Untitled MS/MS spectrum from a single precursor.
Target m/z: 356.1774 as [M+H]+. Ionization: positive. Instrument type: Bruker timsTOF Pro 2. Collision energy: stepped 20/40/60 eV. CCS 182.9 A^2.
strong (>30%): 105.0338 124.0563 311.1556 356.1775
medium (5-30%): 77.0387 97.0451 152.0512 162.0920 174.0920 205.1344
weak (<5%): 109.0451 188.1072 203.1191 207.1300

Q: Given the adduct [M+H]+, what is the neutral mass? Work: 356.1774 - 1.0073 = 355.1701 Da.
49 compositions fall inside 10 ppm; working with C20H22FN3O2 (+1.5 ppm; RDBE 11).
Diagnostic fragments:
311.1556 C19H20FN2O+, loss of formamide (or NH3 + CO) (CH3NO)
152.0512 C8H7FNO+, loss of C12H16N2O
124.0563 C7H7FN+, loss of C13H16N2O2
109.0451 C7H6F+, loss of C13H17N3O2; fluorobenzyl
105.0338 C7H5O+, loss of C13H18FN3O; benzoyl
97.0451 C6H6F+, loss of C14H17N3O2
77.0387 C6H5+, loss of C14H18FN3O2; phenyl
Candidate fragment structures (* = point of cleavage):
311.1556 *C(c1ccc(F)cc1)N1CCCN(C(=O)c2ccccc2)CC1
152.0512 *C(C(N)=O)c1ccc(F)cc1
109.0451 *C(*)c1ccc(F)cc1
105.0338 *C(=O)c1ccccc1
Candidate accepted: NC(=O)C(c1ccc(F)cc1)N1CCCN(C(=O)c2ccccc2)CC1, C20H22FN3O2.
